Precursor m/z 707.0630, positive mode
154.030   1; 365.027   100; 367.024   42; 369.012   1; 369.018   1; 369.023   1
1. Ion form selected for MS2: [2M+Na]+
2. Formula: C13H15ClN4OS2
3. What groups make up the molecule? amide, aniline nitrogen, thioether, benzene ring, aryl chloride
4. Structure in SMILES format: CC(C)NC(=O)CSc1nnc(Nc2ccccc2Cl)s1
5. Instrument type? Bruker timsTOF Pro 2
6. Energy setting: 20/40/60 eV combined
7. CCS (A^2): 250.9
